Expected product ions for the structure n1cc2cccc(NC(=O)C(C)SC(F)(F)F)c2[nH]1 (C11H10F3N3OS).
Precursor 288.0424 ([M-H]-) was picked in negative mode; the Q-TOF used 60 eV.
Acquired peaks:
DOMINANT:
100.968 [CF3S-]
INTERMEDIATE:
156.056 [C9H6N3-]	132.057 [C7H6N3-]	184.052	155.049
MINOR:
158.036 [C8H4N3O-]	157.028	131.049
CCS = 155.0
